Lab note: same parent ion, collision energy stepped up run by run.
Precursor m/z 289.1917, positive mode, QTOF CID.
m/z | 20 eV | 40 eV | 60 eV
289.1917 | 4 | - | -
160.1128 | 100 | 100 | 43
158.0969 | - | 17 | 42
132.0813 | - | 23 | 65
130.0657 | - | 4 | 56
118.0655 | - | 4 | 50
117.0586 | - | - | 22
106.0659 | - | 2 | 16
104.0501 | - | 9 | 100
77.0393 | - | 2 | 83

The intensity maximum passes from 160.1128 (C11H14N+) at low energy to 104.0501 (C7H6N+) at high energy.
Precursor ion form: [M+H]+. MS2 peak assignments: 160.1128 C11H14N+, 158.0969 C11H12N+, 132.0813 C9H10N+, 130.0657 C9H8N+, 118.0655 C8H8N+, 117.0586 C8H7N+, 106.0659 C7H8N+, 104.0501 C7H6N+. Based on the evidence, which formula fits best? C17H24N2O2. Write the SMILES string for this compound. CN(CC1(C(=O)O)CC1)C1CCCN(c2ccccc2)C1.
